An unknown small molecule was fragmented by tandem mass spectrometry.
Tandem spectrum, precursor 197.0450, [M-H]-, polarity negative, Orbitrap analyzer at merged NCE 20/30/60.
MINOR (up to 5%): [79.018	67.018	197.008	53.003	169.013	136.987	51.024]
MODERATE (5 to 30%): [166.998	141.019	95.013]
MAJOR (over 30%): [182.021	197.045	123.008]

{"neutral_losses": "CH3 (a methyl radical) to 182.021, C3H6O2 (C3H6O2 (methyl acetate or propionic acid)) to 123.008", "formula": "C9H10O5", "name": "m3OMG", "smiles": "COC(=O)c1cc(O)c(O)c(OC)c1", "reported_from": "Crinodendron hookerianum, Acer rubrum"}
